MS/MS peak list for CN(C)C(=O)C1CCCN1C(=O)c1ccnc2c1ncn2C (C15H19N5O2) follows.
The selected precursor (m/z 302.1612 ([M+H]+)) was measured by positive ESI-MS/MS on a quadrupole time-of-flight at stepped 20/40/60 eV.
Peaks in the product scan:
strong (>30%): 132.0560 [C7H6N3+] 160.0510 [C8H6N3O+] 229.1095 [C12H13N4O+]
medium (5-30%): 257.1037 [C13H13N4O2+] 302.1618 [C15H20N5O2+]
weak (<5%): 91.0294 105.0453 [C6H5N2+] 150.0667 178.0618
CCS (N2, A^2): 236.2
